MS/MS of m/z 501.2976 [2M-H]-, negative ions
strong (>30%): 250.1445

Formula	C14H21NO3
Fragments	250.1445 C14H20NO3-
Instrument	Bruker timsTOF Pro 2
Collision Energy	20 eV
Ccs	225.2
